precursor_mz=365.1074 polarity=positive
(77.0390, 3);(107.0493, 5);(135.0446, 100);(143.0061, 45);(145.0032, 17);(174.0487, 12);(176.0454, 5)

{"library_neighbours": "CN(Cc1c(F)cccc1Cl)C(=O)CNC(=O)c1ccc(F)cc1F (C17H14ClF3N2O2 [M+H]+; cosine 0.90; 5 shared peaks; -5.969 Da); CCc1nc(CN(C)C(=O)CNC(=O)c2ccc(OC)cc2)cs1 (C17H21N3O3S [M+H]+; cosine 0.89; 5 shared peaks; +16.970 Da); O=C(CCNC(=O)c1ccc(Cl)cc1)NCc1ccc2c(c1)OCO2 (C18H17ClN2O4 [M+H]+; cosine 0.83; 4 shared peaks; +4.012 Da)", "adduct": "[M+H]+", "candidate_formulas": "C16H23ClFO4P (-1.5 ppm), C15H21FO7S (+2.5 ppm), C18H18ClFN2O3 (+3.1 ppm), C11H14F6N4O3 (+8.6 ppm), C15H18F2O8 (+8.7 ppm); 133 CHNOPSFCl formulas within 10 ppm", "formula": "C18H18ClFN2O3", "smiles": "COc1ccc(C(=O)NCC(=O)N(C)Cc2c(F)cccc2Cl)cc1", "instrument": "Bruker timsTOF Pro 2", "collision_energy": "40 eV", "ccs": "183.1"}
